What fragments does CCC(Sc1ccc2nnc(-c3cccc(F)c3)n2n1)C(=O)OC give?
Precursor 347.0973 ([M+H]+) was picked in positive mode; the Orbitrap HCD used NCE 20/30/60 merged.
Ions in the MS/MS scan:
[347.0969,52] (C16H16FN4O2S+)
[287.0765,24] (C14H12FN4S+)
[215.0729,51] (C11H8FN4+)
[133.0317,12] (C5H9O2S+)
[105.0368,36] (C4H9OS+)
[87.0439,13] (C4H7O2+)
[73.0104,100] (C3H5S+)
[44.9792,25]
